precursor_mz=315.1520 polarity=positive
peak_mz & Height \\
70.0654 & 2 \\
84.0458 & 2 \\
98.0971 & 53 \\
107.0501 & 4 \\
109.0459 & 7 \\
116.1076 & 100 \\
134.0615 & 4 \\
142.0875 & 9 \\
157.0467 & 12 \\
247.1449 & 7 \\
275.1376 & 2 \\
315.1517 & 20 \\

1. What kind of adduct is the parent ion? [M+H]+
2. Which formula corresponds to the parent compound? C15H20F2N2O3
3. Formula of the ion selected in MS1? C15H21F2N2O3+
4. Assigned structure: CC1CN(C(=O)NCc2cccc(OC(F)F)c2)CC(C)O1
5. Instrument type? Bruker timsTOF Pro 2
6. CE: 20/40/60 eV combined
7. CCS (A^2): 172.4
